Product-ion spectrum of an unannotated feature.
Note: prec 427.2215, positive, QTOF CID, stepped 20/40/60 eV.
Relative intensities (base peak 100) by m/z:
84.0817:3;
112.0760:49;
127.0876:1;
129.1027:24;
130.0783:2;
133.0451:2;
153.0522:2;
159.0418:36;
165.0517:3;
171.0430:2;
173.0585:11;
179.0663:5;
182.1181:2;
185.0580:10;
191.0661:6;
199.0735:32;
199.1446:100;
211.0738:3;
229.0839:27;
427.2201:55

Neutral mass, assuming [M+H]+: 427.2215 - 1.0073 = 426.2142 Da.
The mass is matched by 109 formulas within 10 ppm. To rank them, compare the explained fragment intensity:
C22H29F3N2O3 +2.8 ppm, 100%
C24H30N2O5 -2.9 ppm, 99%
C20H26N8O3 +3.4 ppm, 99%
C22H29F3N2O3 is favoured by the fragmentation data (+2.8 ppm; RDBE 8).
Fragment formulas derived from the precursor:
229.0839 C12H12F3O+, loss of C10H18N2O2
199.1446 C10H19N2O2+, loss of C12H11F3O
199.0735 C11H10F3+, loss of C11H20N2O3
159.0418 C8H6F3+, loss of C14H24N2O3
112.0760 C6H10NO+, loss of C16H20F3NO2
Annotation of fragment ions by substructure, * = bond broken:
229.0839 *C1(c2cccc(C(F)(F)F)c2)CCOCC1
199.1446 *NC(=O)C1CCN(C(=O)C(C)C)CC1
Top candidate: 1-(2-methylpropanoyl)-N-{4-[3-(trifluoromethyl)phenyl]oxan-4-yl}piperidine-4-carboxamide, C22H29F3N2O3, SMILES C1(C(=O)NC2(c3cccc(C(F)(F)F)c3)CCOCC2)CCN(C(=O)C(C)C)CC1
